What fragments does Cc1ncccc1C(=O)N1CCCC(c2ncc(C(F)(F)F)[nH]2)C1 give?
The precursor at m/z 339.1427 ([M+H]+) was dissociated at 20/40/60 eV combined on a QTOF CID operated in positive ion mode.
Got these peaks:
major [> 30 %]: m/z 339.143 120.045 92.050
moderate [5–30 %]: m/z 65.039
minor [≤ 5 %]: m/z 319.137
